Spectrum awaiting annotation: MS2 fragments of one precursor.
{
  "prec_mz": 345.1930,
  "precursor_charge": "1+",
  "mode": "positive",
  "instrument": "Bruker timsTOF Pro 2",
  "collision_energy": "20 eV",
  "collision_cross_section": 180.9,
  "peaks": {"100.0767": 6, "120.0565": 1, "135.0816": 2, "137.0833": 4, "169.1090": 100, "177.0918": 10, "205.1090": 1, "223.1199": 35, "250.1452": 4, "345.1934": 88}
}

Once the [M+H]+ adduct is accounted for, M = 345.1930 - 1.0073 = 344.1857 Da.
At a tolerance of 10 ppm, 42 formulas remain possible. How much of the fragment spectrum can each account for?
C11H24N10OS +0.6 ppm, 100%
C15H25FN4O4 -0.8 ppm, 100%
C18H24N4O3 +2.6 ppm, 100%
Coverage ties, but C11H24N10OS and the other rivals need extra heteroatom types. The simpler C18H24N4O3 is right (+2.6 ppm; RDBE 9).
Fragment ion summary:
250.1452 C14H20NO3+, loss of C4H5N3
223.1199 C10H15N4O2+, loss of C8H10O
177.0918 C11H13O2+, loss of C7H12N4O
169.1090 C7H13N4O+, loss of C11H12O2
137.0833 C6H9N4+, loss of C12H16O3
100.0767 C5H10NO+, loss of C13H15N3O2
Which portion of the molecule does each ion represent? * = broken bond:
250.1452 *C(CN(*)C(=O)CCOc1cc(C)cc(C)c1)OC
223.1199 *CCC(=O)N1CC(OC)CC1c1ncn[nH]1
177.0918 *C(=O)CCOc1cc(C)cc(C)c1
169.1090 *N1CC(OC)CC1c1ncn[nH]1
The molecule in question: 3-(3,5-dimethylphenoxy)-1-[(2S,4R)-4-methoxy-2-(1H-1,2,4-triazol-5-yl)pyrrolidin-1-yl]propan-1-one (C18H24N4O3), SMILES COC1CC(c2ncn[nH]2)N(C(=O)CCOc2cc(C)cc(C)c2)C1.
